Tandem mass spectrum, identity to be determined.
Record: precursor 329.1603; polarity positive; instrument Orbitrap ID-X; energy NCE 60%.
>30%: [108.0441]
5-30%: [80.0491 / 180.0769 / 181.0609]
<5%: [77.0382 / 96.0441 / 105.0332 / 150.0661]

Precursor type [M+H]+; M(neutral) = 329.1603 - 1.0073 = 328.1530 Da.
23 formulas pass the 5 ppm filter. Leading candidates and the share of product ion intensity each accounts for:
C12H21ClN8O +1.0 ppm, 94%
C17H20N4O3 -1.6 ppm, 100%
C10H20N10OS -3.7 ppm, 100%
Tied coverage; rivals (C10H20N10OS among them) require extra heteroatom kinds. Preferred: C17H20N4O3, -1.6 ppm, RDBE 10.
Sub-formulas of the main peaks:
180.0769 C8H10N3O2+, loss of C9H11NO
150.0661 C7H8N3O+, loss of C10H13NO2
108.0441 C6H6NO+, loss of C11H15N3O2
80.0491 C5H6N+, loss of C12H15N3O3
ID: C(C)(C)Oc1ncccc1CNC(=O)c1cc2c(nn1)CCOC2  FORMULA: C17H20N4O3
